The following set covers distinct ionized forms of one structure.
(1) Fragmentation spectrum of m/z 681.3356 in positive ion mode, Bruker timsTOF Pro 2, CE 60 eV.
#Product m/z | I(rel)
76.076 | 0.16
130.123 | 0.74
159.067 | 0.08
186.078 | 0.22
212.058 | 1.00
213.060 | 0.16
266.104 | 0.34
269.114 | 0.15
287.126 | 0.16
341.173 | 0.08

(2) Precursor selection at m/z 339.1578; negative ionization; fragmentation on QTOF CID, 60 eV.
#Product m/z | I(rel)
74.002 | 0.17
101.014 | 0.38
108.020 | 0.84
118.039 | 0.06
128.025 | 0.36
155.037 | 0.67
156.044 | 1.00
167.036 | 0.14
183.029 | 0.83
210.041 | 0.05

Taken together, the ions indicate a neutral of 340.1642 from 681.3356 as [2M+H]+, 340.1651 from 339.1578 as [M-H]-.
Q: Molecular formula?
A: C17H20N6O2
Q: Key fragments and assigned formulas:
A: from the [M-H]- precursor, 183.029 C9H3N4O-, 155.037 C8H3N4-, 108.020 C4H2N3O-, 101.014 C6HN2-, 74.002 C5N-
Q: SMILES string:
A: C1CC(N(CCCO)C(=O)Nc2cnn(-c3ncccc3C#N)c2)C1
